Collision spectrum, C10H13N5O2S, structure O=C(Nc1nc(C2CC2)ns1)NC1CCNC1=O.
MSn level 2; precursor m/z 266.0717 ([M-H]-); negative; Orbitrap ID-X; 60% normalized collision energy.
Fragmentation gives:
intense [>30%]: 41.0143 [CHN2-],140.0292 [C5H6N3S-]
moderate [5-30%]: 41.9983 [CNO-]
